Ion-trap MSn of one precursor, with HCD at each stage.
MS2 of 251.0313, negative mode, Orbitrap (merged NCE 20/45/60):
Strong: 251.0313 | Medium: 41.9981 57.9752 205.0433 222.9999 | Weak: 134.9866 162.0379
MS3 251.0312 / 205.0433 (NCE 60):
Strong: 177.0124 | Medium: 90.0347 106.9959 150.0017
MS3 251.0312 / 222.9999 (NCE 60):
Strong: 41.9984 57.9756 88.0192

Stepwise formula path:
C11H11N2OS2-, minus CH2S gives C10H9N2OS-
C11H11N2OS2-, minus C2H4 gives C9H7N2OS2-
The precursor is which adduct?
[M-H]-
Formula:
C11H12N2OS2
Give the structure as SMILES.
CSc1nc2sc3c(c2c(=O)[nH]1)CCCC3
Title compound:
2-(methylsulfanyl)-5,6,7,8-tetrahydro[1]benzothieno[2,3-d]pyrimidin-4(3H)-one
